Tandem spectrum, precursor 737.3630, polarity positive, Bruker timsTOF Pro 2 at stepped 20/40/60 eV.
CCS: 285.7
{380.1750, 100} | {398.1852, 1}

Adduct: [2M+Na]+
Formula: C20H24FN3O2
Rdbe: 10
